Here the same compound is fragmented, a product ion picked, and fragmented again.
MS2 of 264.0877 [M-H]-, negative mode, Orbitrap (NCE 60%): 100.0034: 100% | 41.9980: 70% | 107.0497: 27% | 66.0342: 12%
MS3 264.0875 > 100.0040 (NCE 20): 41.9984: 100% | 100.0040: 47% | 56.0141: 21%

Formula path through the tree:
C13H14NO5- -(C10H12O2)-> C3H2NO3-
1. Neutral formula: C13H15NO5
2. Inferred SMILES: c1cccc(COC(=O)N2CCC(O)C2C(=O)O)c1
